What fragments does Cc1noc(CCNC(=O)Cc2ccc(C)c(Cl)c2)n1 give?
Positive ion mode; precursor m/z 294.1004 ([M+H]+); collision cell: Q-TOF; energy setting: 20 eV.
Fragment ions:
{{111.056, 100%}(C5H7N2O+) {184.053, 90%}(C9H11ClNO+) {128.083, 36%}(C5H10N3O+) {139.032, 35%}(C8H8Cl+) {99.056, 17%}(C4H7N2O+) {294.101, 11%}(C14H17ClN3O2+) {276.090, 4%}(C14H15ClN3O+)}
